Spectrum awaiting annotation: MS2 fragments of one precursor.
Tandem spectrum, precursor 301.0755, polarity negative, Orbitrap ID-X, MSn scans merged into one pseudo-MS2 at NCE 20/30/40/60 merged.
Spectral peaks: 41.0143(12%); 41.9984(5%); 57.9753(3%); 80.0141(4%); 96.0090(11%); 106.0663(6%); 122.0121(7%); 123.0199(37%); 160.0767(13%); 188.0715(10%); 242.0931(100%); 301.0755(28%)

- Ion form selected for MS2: [M-H]-
- Computed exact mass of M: 302.0837
- Deduce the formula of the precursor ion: C14H13N4O2S-
- Fragment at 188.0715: C11H10NO2-
- Any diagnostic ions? 41.9984 = cyanate
- Which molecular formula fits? C14H14N4O2S
- SMILES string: Cc1ccc(N2CC(C(=O)Nc3nncs3)CC2=O)cc1
- Name: 1-(4-methylphenyl)-5-oxo-N-(1,3,4-thiadiazol-2-yl)pyrrolidine-3-carboxamide
